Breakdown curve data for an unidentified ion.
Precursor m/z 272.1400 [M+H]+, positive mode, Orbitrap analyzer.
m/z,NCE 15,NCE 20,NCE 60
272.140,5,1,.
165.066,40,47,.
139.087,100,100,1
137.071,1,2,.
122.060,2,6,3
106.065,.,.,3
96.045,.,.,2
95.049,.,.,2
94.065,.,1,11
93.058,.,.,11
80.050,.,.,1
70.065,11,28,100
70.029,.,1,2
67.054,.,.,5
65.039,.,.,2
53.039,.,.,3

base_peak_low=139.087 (C7H11N2O+); base_peak_high=70.065 (C4H8N+)
Q: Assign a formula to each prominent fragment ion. 165.066 C8H9N2O2+; 139.087 C7H11N2O+; 94.065 C6H8N+; 93.058 C6H7N+; 70.065 C4H8N+. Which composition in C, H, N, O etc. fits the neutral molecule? C15H17N3O2. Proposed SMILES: Cc1ccc(NC(=O)N2CCCC2c2ccon2)cc1.
